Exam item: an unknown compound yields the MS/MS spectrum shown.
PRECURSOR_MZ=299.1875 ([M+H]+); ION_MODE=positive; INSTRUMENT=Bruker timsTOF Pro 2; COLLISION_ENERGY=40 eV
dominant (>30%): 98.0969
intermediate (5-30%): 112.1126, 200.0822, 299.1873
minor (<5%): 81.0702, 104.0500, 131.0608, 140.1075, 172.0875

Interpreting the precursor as [M+H]+ gives M = 299.1875 - 1.0073, i.e. 298.1802 Da.
We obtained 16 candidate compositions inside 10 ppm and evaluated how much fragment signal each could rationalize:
C17H22N4O +2.9 ppm, 100%
C9H26N6O3S +5.1 ppm, 91%
C12H22F4N4 +7.3 ppm, 91%
C10H19FN10 +8.1 ppm, 94%
Consensus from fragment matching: C17H22N4O (+2.9 ppm error, RDBE 9).
Product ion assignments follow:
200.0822 C11H10N3O+, loss of C6H13N
172.0875 C10H10N3+, loss of C7H13NO
140.1075 C8H14NO+, loss of C9H9N3
112.1126 C7H14N+, loss of C10H9N3O
98.0969 C6H12N+, loss of C11H11N3O
81.0702 C6H9+, loss of C11H14N4O
Substructure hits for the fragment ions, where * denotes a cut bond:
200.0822 *C(=O)Cn1nc(C)nc1-c1ccccc1
172.0875 *Cn1nc(C)nc1-c1ccccc1
140.1075 *CC(=O)N1CCCCCC1
98.0969 *N1CCCCCC1
Annotation: Cc1nc(-c2ccccc2)n(CC(=O)N2CCCCCC2)n1, C17H22N4O
